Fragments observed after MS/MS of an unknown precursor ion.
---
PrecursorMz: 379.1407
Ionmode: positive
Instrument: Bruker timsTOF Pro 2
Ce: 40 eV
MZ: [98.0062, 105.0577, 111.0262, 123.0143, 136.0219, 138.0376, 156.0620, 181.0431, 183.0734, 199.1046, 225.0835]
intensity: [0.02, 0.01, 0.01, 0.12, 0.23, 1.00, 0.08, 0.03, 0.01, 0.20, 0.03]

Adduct [M+H]+ -> M = 379.1407 - 1.0073 = 378.1334 Da
Elemental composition C18H20F2N4OS (+2.2 ppm, RDBE 10), picked from 127 formulas within 10 ppm.
MS2 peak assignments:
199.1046 C10H13F2N2+, loss of C8H8N2OS
156.0620 C8H8F2N+, loss of C10H13N3OS
138.0376 C7H8NS+, loss of C11H13F2N3O
136.0219 C7H6NS+, loss of C11H15F2N3O
Structural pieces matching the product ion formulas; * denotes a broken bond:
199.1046 *N1CCN(c2cc(F)ccc2F)CC1
138.0376 *C(c1nccs1)C1CC1
136.0219 *C(c1nccs1)C1CC1
Note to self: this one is c1c(F)ccc(F)c1N1CCN(C(=O)NC(c2nccs2)C2CC2)CC1, C18H20F2N4OS.
